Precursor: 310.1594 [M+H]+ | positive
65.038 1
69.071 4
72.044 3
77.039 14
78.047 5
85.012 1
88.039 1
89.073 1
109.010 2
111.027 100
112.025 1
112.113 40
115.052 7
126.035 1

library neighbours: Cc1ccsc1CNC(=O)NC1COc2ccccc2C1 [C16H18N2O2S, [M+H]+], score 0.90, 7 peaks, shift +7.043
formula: C15H23N3O2S
precursor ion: C15H24N3O2S+
smiles: C(CNC(=O)NC(=O)CN(C)C1CCCC1)c1cccs1
instrument: Bruker timsTOF Pro 2
collision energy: 60 eV
ccs: 175.7
